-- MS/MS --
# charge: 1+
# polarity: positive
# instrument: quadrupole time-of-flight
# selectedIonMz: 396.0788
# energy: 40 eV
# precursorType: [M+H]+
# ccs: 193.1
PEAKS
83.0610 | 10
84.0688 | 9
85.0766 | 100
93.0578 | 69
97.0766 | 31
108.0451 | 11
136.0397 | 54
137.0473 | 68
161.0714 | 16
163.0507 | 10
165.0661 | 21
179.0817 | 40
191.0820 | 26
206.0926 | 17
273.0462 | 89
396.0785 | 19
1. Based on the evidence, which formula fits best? C17H18ClN3O4S
2. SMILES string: O=C(O)c1cccnc1CN1CCN(S(=O)(=O)c2cccc(Cl)c2)CC1
